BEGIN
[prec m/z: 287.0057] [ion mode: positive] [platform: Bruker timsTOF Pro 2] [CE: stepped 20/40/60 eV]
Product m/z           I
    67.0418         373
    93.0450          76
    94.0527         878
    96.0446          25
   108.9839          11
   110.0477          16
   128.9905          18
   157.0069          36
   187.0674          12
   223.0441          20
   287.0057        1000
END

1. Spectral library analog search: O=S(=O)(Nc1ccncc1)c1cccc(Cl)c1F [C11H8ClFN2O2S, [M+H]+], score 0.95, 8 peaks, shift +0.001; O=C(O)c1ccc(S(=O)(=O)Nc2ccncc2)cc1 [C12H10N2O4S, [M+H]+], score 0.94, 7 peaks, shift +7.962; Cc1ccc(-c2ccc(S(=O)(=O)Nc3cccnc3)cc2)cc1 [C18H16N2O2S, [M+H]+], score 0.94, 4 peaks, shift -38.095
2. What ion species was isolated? [M+H]+
3. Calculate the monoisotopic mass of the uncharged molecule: 285.9979
4. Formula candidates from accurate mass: C11H8ClFN2O2S (+1.8 ppm), C8H9ClF2N2O3S (-2.2 ppm), C15H5F2O2P (-3.8 ppm), C7H6F4N4S2 (+5.0 ppm), C6H2F4N4O5 (+8.0 ppm); 61 CHNOPSFCl formulas within 10 ppm
5. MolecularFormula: C11H8ClFN2O2S
6. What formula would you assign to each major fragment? 157.0069 C5H5N2O2S+, 94.0527 C5H6N2+, 93.0450 C5H5N2+
7. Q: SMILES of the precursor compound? c1(Cl)cccc(F)c1S(=O)(=O)Nc1ccncc1
